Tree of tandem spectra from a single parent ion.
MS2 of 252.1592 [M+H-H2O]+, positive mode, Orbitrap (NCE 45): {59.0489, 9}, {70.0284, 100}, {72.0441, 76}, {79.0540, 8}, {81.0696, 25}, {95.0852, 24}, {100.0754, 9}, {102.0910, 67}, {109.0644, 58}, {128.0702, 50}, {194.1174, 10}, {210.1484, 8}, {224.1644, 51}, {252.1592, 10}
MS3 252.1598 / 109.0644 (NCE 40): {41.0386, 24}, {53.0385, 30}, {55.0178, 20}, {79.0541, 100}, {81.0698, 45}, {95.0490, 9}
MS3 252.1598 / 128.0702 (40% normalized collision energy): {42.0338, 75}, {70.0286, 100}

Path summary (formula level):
C14H22NO3+, minus C7H13NO2 gives C7H9O+
C14H22NO3+, minus C8H12O gives C6H10NO2+
Composition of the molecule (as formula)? C14H23NO4
Resolved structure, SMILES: CC1COCCN1C(=O)CC1(CC(=O)O)CCCC1
